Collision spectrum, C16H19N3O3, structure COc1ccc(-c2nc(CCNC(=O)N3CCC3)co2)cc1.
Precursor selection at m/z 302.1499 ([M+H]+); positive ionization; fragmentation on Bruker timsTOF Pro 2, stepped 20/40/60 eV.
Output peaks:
77.039 = 21 C6H5+
91.055 = 66 C7H7+
107.050 = 25 C7H7O+
115.055 = 24
117.070 = 20
119.037 = 32
121.066 = 22
131.074 = 60 C9H9N+
132.058 = 22 C7H6N3+
133.064 = 60
134.061 = 315 C8H8NO+
147.080 = 135
159.068 = 32 C10H9NO+
160.076 = 43 C10H10NO+
174.092 = 98 C11H12NO+
202.087 = 139 C12H12NO2+
217.097 = 27 C12H13N2O2+
245.093 = 999 C13H13N2O3+
302.150 = 32 C16H20N3O3+
Collision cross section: 170.5
